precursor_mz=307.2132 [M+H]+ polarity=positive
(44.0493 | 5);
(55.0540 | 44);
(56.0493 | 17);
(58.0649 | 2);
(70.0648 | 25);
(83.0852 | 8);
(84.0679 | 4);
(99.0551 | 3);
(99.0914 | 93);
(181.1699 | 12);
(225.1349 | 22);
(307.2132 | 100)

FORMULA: C16H26N4O2
GROUPS: amide; tertiary amine; piperazine
NAME: N-(5-methyl-1,2-oxazol-3-yl)-2-{4-[(1-methylcyclobutyl)methyl]piperazin-1-yl}acetamide
SMILES: Cc1cc(NC(=O)CN2CCN(CC3(C)CCC3)CC2)no1
INSTRUMENT: Orbitrap ID-X
COLLISION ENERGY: merged NCE 20/30/45/60
